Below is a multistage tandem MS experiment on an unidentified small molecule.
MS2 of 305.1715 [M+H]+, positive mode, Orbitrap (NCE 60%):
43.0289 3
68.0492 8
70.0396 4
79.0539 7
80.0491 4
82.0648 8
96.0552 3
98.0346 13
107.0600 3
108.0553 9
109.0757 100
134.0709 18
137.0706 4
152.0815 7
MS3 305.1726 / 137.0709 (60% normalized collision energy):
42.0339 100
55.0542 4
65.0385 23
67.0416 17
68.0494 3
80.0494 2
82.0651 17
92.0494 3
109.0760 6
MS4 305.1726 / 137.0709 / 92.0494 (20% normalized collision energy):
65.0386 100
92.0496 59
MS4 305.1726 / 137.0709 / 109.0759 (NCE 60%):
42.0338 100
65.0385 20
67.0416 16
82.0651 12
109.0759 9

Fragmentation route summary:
C14H21N6O2+, minus C7H12N4O gives C7H9N2O+, minus CH3NO gives C6H6N+
C14H21N6O2+, minus C7H12N4O gives C7H9N2O+, minus CO gives C6H9N2+
1. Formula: C14H20N6O2
2. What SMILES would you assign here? Cc1cc(C)n(CC(=O)NCC2CCC(c3ncn[nH]3)O2)n1
